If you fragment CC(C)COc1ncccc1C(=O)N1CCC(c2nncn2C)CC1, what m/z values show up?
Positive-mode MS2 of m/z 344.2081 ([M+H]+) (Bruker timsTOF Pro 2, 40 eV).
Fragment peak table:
82.065 2 C5H8N+
94.029 5 C5H4NO+
122.025 58 C6H4NO2+
150.103 3 C8H12N3+
165.115 4 C8H13N4+
167.130 100 C8H15N4+
